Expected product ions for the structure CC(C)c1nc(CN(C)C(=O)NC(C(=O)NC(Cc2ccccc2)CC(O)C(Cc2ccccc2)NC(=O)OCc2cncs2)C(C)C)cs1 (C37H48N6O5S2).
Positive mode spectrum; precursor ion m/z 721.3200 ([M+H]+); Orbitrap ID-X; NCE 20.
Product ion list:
DOMINANT (>30%): [296.1423 [C14H22N3O2S+], 268.1471 [C13H22N3OS+], 171.0948 [C8H15N2S+]]
INTERMEDIATE (5-30%): [426.1836, 197.0741 [C9H13N2OS+]]
MINOR (<5%): [140.0535 [C7H10NS+]]
